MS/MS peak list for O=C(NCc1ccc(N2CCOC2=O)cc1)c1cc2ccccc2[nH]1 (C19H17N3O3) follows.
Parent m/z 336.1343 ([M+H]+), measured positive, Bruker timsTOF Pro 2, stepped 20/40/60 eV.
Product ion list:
s (over 30%) | 176.071 [C10H10NO2+], 132.082 [C9H10N+]
m (5 to 30%) | 164.072 [C9H10NO2+], 144.045 [C9H6NO+], 130.066 [C9H8N+], 117.058 [C8H7N+], 105.070, 90.047 [C7H6+]
CCS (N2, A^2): 186.8
